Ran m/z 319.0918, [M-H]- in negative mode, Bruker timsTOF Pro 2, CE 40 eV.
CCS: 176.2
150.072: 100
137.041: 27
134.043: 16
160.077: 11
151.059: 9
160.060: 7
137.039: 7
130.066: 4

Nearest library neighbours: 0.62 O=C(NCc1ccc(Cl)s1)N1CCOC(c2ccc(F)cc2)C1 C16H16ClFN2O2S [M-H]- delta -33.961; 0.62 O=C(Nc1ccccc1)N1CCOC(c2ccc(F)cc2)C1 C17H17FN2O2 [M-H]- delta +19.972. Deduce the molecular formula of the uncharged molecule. C16H17FN2O2S. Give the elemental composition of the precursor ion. C16H16FN2O2S-. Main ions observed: 150.072 C9H9FN-, 137.041 C8H6FO-, 134.043 C8H5FN-, 130.066 C9H8N-. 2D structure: O=C(NCc1cccs1)N1CCOC(c2cccc(F)c2)C1.
